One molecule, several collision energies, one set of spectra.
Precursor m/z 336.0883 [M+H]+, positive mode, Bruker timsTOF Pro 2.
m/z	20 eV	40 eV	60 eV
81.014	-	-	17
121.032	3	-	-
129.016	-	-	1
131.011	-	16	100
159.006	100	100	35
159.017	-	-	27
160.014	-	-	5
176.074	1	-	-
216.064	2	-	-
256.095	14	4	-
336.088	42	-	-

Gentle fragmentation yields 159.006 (C7H2F3O+) as the main ion, while stronger fragmentation makes 131.011 (C6H2F3+) the main ion.
fragments: 256.095 C13H13F3NO+; 159.006 C7H2F3O+; 131.011 C6H2F3+
formula: C14H16F3NO3S
name: N-cyclopropyl-3,4,5-trifluoro-N-(1-methanesulfonylpropan-2-yl)benzamide
smiles: CC(CS(C)(=O)=O)N(C(=O)c1cc(F)c(F)c(F)c1)C1CC1
